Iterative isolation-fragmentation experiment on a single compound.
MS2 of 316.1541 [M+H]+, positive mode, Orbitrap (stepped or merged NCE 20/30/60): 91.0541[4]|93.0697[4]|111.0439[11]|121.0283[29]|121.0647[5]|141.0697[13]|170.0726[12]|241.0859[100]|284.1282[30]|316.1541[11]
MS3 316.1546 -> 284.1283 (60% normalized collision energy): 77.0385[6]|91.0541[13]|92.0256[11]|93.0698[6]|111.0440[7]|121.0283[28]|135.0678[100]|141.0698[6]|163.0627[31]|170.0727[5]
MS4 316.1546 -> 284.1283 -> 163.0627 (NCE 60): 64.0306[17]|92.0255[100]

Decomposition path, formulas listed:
C18H22NO4+ -(CH4O)-> C17H18NO3+ -(C8H9O)-> C9H9NO2+
Formula: C18H21NO4
Smiles: COCCNC(=O)c1cccc(OCCOc2ccccc2)c1
Name: N-(2-methoxyethyl)-3-(2-phenoxyethoxy)benzamide
